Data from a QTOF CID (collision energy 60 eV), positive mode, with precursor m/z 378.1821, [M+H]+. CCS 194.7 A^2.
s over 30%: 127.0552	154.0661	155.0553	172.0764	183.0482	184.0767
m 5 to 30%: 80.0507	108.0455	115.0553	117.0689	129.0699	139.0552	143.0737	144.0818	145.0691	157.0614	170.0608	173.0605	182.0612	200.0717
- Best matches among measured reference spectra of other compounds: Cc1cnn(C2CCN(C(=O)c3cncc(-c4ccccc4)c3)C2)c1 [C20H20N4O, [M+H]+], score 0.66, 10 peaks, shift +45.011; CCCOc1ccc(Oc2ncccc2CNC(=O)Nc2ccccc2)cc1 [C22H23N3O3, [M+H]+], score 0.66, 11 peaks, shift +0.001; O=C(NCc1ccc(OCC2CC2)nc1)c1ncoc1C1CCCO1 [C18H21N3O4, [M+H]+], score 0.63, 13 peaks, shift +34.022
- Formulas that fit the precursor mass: C22H23N3O3 (+2.3 ppm), C20H25F2N3S (+2.9 ppm), C19H27N3O3S (-6.6 ppm), C15H28FN5OS2 (+7.7 ppm), C27H23NO (-8.3 ppm); 73 CHNOPSFCl formulas within 10 ppm
- Molecular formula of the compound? C22H23N3O3
- Main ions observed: 200.0717 C12H10NO2+, 184.0767 C12H10NO+, 182.0612 C12H8NO+, 172.0764 C11H10NO+, 154.0661 C11H8N+, 144.0818 C10H10N+, 117.0689 C9H9+, 108.0455 C6H6NO+
- Which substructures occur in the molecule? urea, benzene ring, pyridine
- SMILES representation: CCCOc1ccccc1Oc1ncccc1CNC(=O)Nc1ccccc1
